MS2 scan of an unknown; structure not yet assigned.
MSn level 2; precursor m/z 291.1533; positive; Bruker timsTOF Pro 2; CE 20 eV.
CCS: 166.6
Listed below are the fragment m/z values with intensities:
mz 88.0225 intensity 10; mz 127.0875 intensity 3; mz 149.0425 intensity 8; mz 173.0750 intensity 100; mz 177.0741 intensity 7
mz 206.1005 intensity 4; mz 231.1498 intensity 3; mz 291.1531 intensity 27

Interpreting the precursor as [M+H]+ gives M = 291.1533 - 1.0073, i.e. 290.1460 Da.
Searched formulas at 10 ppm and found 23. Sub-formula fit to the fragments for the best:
C13H23FN2O2S -1.4 ppm, 76%
C16H22N2OS +2.5 ppm, 93%
C14H24FO3P +4.5 ppm, 74%
C13H26N2OS2 -9.1 ppm, 76%
Result: C16H22N2OS explains the most MS/MS signal at +2.5 ppm, RDBE 7.
Assigned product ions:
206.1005 C12H16NS+, loss of C4H7NO
177.0741 C11H13S+, loss of C5H10N2O
173.0750 C7H13N2OS+, loss of C9H10
149.0425 C9H9S+, loss of C7H14N2O
88.0225 C3H6NS+, loss of C13H17NO
Portions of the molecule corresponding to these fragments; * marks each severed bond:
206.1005 *CN1CCSC(C)C1c1ccccc1
177.0741 *CCSC(C)C(*)c1ccccc1
149.0425 *SC(C)C(*)c1ccccc1
Thus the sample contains N-cyclopropyl-2-(2-methyl-3-phenylthiomorpholin-4-yl)acetamide (C16H22N2OS), drawn as CC1SCCN(CC(=O)NC2CC2)C1c1ccccc1.
